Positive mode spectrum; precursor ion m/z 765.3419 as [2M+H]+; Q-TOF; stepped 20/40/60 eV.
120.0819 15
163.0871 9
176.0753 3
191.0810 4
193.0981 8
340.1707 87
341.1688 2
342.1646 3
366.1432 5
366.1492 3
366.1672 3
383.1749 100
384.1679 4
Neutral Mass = 382.1675
Formula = C17H26N4O4S
Fragments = 383.1749 C17H27N4O4S+; 191.0810 C10H11N2O2+; 176.0753 C7H14NO2S+; 163.0871 C9H11N2O+; 120.0819 C8H10N+
Diagnostic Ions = 120.0819 = phenylalanine immonium
Groups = amide; sulfonamide; urea; benzene ring; piperidine
Smiles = CCS(=O)(=O)N1CCC(NC(=O)C(Cc2ccccc2)NC(N)=O)CC1
